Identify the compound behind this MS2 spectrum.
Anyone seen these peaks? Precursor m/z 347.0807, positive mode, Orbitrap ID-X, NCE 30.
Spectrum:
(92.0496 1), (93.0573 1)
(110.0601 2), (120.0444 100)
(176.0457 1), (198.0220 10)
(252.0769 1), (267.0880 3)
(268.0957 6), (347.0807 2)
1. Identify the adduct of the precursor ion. [M+H]+
2. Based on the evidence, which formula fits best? C15H14N4O4S
3. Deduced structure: Cc1noc2ncc(NC(=O)c3cccc(NS(C)(=O)=O)c3)cc12
